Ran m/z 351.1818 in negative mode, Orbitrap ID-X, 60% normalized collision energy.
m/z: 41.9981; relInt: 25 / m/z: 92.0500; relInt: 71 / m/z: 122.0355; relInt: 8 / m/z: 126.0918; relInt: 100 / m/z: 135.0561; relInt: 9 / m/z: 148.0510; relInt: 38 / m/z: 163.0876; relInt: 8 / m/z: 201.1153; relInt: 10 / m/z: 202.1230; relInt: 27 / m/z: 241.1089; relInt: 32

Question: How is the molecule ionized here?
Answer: [M-H]-
Question: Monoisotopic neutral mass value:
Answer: 352.1899
Question: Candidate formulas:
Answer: C15H25ClN8 (0.0 ppm), C17H30F2O3S (+2.0 ppm), C20H24N4O2 (-2.4 ppm), C14H29ClN4O4 (+3.8 ppm), C17H33FO2S2 (-4.3 ppm); 20 CHNOPSFCl formulas within 5 ppm
Question: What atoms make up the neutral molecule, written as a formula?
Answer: C20H24N4O2
Question: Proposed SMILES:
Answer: C1Cc2cc(NC(=O)c3cccc(NC(=O)C4CCCCC4)c3)nn2C1
Question: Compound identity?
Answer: 3-cyclohexaneamido-N-{4H,5H,6H-pyrrolo[1,2-b]pyrazol-2-yl}benzamide
